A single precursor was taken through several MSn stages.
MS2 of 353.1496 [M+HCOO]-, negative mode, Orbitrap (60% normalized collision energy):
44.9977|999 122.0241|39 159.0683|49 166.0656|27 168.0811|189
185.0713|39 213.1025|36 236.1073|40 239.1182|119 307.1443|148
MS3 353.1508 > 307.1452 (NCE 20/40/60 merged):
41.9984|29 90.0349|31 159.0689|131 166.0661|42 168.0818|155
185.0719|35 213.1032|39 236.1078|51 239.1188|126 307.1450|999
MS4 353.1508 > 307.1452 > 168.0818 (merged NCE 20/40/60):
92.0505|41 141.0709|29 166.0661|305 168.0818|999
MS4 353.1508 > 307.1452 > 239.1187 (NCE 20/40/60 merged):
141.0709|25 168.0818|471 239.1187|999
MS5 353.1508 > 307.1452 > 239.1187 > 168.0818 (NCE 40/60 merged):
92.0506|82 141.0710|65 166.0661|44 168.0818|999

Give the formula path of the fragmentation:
C20H21N2O4- -(CH2O2)-> C19H19N2O2- -(C7H9NO2)-> C12H10N-
C20H21N2O4- -(CH2O2)-> C19H19N2O2- -(C4H4O)-> C15H15N2O- -(C3H5NO)-> C12H10N-
Which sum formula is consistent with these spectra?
C19H20N2O2
Which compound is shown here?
3-[(cyclopropylcarbonyl)amino]-N-ethyl-N-phenylbenzamide
2D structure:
c1ccc(N(CC)C(=O)c2cccc(NC(=O)C3CC3)c2)cc1
